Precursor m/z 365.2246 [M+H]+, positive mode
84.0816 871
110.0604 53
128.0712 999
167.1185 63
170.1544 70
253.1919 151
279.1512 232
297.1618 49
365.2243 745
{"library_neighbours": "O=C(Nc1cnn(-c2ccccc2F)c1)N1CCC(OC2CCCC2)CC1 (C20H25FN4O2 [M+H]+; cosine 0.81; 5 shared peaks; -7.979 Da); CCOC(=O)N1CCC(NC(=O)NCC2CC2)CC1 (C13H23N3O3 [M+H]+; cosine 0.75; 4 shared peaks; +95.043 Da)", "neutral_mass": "364.2162", "candidate_formulas": "C19H34ClFO3 (-2.0 ppm), C20H29FN2O3 (+3.0 ppm), C10H27F3N8O3 (+4.1 ppm), C13H26F2N8O2 (+7.3 ppm), C19H37ClO2S (-8.1 ppm); 35 CHNOPSFCl formulas within 10 ppm", "formula": "C20H29FN2O3", "precursor_ion": "C20H30FN2O3+", "fragments": "279.1512 C15H20FN2O2+, 128.0712 C6H10NO2+, 84.0816 C5H10N+", "groups": "urea; benzene ring; piperidine; aryl fluoride", "smiles": "CC(CNC(=O)N1CCC(OC2CCCC2)CC1)Oc1ccc(F)cc1", "instrument": "Bruker timsTOF Pro 2", "collision_energy": "stepped 20/40/60 eV", "ccs": "196.6"}
